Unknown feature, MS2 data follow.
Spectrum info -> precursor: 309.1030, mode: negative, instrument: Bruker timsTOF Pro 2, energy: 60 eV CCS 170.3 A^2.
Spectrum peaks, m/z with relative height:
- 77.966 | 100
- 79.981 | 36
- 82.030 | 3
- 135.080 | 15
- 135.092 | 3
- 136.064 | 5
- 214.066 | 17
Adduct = [M-H]-
Formula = C13H18N4O3S
Smiles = O=S(=O)(NCc1cnoc1C)c1c2c(nn1C)CCCC2
